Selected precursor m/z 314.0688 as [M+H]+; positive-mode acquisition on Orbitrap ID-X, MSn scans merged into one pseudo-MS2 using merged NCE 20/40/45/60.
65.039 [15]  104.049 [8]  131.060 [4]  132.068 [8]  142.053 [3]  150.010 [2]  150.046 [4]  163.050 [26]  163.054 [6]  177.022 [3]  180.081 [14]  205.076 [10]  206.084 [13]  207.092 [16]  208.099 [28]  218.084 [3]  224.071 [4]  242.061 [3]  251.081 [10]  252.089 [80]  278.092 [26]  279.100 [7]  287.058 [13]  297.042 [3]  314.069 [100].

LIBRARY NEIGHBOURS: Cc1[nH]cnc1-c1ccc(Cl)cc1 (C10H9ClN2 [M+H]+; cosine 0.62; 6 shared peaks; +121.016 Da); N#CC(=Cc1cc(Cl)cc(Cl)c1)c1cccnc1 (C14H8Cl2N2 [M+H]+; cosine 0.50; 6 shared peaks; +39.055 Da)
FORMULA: C16H12ClN3O2
GROUPS: carboxylic acid, benzene ring, pyrazole, aryl chloride
SMILES: Nc1c(-c2ccc(Cl)cc2)cnn1-c1ccc(C(=O)O)cc1
